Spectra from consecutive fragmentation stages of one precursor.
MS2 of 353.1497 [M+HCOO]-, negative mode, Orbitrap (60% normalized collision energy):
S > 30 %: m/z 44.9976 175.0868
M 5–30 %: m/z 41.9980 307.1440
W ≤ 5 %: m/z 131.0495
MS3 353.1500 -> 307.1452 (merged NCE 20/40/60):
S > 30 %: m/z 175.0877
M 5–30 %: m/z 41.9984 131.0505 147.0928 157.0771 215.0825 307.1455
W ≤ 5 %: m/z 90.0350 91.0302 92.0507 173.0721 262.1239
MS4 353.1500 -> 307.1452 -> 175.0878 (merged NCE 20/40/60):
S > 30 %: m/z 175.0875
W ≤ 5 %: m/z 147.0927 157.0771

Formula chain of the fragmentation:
C20H21N2O4- -(CH2O2)-> C19H19N2O2- -(C9H8O)-> C10H11N2O-
{"formula": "C19H20N2O2", "smiles": "c1ccc(NC(=O)CCc2ccccc2)cc1N1CCCC1=O"}
